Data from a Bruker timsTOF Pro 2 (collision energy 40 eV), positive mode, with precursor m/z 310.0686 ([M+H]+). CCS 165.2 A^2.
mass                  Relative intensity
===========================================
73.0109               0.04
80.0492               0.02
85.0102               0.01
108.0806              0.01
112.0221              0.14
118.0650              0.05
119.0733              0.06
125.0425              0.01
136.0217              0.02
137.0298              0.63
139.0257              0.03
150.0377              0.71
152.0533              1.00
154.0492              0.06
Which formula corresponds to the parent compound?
C13H15N3O2S2
Annotate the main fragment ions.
152.0533 C8H10NS+, 150.0377 C8H8NS+, 137.0298 C7H7NS+, 112.0221 C5H6NS+
Candidate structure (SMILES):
Cc1cnc(C(NS(=O)(=O)c2cccnc2)C2CC2)s1
